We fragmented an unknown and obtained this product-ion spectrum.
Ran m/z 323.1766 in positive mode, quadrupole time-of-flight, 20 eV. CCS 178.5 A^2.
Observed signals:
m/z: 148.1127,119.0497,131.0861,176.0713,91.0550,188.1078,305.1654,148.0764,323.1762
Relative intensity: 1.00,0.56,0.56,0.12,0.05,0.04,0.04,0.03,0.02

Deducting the [M+H]+ adduct from the precursor gives 323.1766 - 1.0073 = 322.1693 Da.
Only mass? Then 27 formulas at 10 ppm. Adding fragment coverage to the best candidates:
C17H23FN2O3 +0.2 ppm, 99%
C13H22N8S +1.6 ppm, 67%
C20H22N2O2 +3.7 ppm, 100%
C17H26N2O2S -6.8 ppm, 99%
C13H19FN8O +8.5 ppm, 93%
Formula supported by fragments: C20H22N2O2, +3.7 ppm, RDBE 11.
Identify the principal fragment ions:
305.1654 C20H21N2O+, loss of water (H2O)
188.1078 C12H14NO+, loss of C8H9NO
176.0713 C10H10NO2+, loss of C10H13N
148.1127 C10H14N+, loss of C10H9NO2
131.0861 C10H11+, loss of C10H12N2O2
119.0497 C8H7O+, loss of C12H16N2O
91.0550 C7H7+, loss of C13H16N2O2; benzyl/tropylium
So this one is N-[2-(3-benzylazetidin-1-yl)-2-oxoethyl]-2-methylbenzamide, C20H22N2O2, with SMILES Cc1ccccc1C(=O)NCC(=O)N1CC(Cc2ccccc2)C1.
